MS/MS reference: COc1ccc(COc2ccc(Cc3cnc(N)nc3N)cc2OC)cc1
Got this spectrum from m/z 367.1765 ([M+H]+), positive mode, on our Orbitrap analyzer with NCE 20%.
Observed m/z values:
(123.0665 45) C5H7N4+
(245.1038 140) C12H13N4O2+
(246.1113 862)
(367.1765 999) C20H23N4O3+
